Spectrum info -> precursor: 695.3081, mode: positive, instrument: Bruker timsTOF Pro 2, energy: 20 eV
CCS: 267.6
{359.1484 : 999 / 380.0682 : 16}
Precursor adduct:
[2M+Na]+
Neutral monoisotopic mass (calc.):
336.1586
Empirical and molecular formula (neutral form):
C19H20N4O2
What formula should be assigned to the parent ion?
C38H40N8NaO4+
